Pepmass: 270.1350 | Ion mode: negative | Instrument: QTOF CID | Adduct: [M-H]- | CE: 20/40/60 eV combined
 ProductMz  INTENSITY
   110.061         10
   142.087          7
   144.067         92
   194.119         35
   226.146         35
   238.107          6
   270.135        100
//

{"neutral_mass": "271.1420", "candidate_formulas": "C13H21NO5 (+1.1 ppm), C8H22ClN5O3 (+4.3 ppm), C6H19ClFN9 (-4.9 ppm), C7H22N5O4P (+4.9 ppm); 12 CHNOPSFCl formulas within 10 ppm", "formula": "C13H21NO5", "fragments": "226.146 C12H20NO3-, 194.119 C11H16NO2-, 144.067 C6H10NO3-, 142.087 C7H12NO2-, 110.061 C6H8NO-", "smiles": "COC1(CC(=O)N2CCC(OC)(C(=O)O)C2)CCC1"}
